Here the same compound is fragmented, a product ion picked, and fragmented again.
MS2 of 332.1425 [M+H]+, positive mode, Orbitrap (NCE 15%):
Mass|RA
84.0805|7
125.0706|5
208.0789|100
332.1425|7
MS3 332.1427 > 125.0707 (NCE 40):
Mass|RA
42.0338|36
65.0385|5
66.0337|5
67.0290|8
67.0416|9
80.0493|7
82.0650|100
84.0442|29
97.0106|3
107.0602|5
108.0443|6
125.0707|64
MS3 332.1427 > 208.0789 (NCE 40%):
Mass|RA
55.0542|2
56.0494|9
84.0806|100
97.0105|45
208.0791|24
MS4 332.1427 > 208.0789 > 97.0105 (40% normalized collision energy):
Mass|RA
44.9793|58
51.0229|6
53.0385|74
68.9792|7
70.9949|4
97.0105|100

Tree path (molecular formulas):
C17H22N3O2S+ -(C11H13NOS)-> C6H9N2O+
C17H22N3O2S+ -(C6H8N2O)-> C11H14NOS+ -(C6H9NO)-> C5H5S+
Neutral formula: C17H21N3O2S. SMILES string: Cc1cc(C)nc(OC2CCCN(C(=O)Cc3ccsc3)C2)n1.
